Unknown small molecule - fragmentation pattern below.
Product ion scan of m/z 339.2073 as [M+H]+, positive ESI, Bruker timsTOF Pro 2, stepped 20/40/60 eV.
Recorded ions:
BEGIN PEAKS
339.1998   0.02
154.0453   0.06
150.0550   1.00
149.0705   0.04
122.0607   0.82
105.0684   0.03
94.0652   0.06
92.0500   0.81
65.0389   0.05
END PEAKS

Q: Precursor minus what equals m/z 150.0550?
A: C13H19N
Q: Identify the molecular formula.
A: C21H26N2O2
Q: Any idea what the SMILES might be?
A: Cc1cccc(C2(CNC(=O)Cn3cccc(C)c3=O)CCCC2)c1
Q: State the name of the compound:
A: 2-(3-methyl-2-oxo-1,2-dihydropyridin-1-yl)-N-{[1-(3-methylphenyl)cyclopentyl]methyl}acetamide
